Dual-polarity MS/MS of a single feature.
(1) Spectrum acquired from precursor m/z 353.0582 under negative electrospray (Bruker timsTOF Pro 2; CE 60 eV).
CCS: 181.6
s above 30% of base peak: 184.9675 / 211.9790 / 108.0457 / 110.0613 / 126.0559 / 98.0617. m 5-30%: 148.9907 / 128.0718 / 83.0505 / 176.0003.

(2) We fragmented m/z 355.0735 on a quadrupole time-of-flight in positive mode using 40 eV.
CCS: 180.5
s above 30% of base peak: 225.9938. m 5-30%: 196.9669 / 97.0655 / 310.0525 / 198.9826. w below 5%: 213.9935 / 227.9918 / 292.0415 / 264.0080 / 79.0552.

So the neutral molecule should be 354.0655 from 353.0582 as [M-H]-; 354.0662 from 355.0735 as [M+H]+.
Which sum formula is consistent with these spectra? C15H16Cl2N4O2
Annotated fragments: from the [M-H]- precursor, 211.9790 C8H4Cl2N3-, 126.0559 C6H8NO2-, 110.0613 C6H8NO-, 108.0457 C6H6NO-, 98.0617 C5H8NO-
Enter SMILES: NC(=O)C1(CNc2cnc3cc(Cl)c(Cl)cc3n2)CCOCC1
